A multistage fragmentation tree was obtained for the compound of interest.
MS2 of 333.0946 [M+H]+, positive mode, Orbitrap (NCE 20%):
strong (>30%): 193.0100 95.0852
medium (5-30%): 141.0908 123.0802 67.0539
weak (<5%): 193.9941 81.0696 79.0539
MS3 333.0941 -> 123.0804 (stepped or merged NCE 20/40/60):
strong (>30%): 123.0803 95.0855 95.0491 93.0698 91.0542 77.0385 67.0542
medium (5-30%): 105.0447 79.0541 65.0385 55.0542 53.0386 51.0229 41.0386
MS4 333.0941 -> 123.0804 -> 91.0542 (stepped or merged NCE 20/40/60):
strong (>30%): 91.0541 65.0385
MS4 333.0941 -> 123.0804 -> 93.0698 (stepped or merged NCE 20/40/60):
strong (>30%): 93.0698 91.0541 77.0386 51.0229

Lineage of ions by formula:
C13H21N2O4S2+ -(C5H10N2O3S2)-> C8H11O+ -(CH4O)-> C7H7+
C13H21N2O4S2+ -(C5H10N2O3S2)-> C8H11O+ -(CH2O)-> C7H9+
Q: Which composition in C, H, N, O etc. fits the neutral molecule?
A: C13H20N2O4S2
Q: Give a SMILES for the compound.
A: Cc1nc(S(=O)(=O)NC(=O)CCC2CCOCC2)sc1C
